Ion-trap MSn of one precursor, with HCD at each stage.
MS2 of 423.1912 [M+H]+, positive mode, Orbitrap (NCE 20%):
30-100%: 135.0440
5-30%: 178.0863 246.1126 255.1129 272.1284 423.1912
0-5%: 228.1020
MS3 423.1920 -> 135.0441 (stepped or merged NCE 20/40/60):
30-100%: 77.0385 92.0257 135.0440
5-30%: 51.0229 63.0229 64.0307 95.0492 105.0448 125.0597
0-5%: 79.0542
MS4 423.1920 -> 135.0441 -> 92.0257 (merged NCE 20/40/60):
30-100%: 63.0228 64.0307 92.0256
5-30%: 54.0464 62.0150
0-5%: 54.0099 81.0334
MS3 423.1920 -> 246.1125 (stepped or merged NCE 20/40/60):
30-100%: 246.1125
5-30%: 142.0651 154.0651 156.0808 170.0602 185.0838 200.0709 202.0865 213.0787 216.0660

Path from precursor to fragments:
C24H27N2O5+ -(C16H20N2O3)-> C8H7O2+ -(C2H3O)-> C6H4O+
C24H27N2O5+ -(C10H11NO2)-> C14H16NO3+
formula: C24H26N2O5
smiles: COc1ccc(C(=O)N2CCn3cccc3C2c2cc(OC)c(OC)c(OC)c2)cc1
